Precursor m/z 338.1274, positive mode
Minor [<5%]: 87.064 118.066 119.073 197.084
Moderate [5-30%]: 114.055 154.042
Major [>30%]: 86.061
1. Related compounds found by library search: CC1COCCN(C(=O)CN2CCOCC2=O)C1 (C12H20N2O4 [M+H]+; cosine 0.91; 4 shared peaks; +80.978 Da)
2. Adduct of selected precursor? [M+H]+
3. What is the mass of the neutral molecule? 337.1193
4. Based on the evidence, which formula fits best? C16H20ClN3O3
5. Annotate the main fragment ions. 154.042 C8H9ClN+; 119.073 C8H9N+; 114.055 C5H8NO2+; 86.061 C4H8NO+
6. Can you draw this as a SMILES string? C1COCC(=O)N1CC(=O)N1CCN(c2cccc(Cl)c2)CC1
7. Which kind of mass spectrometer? Bruker timsTOF Pro 2
8. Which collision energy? 60 eV
9. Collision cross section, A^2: 174.3
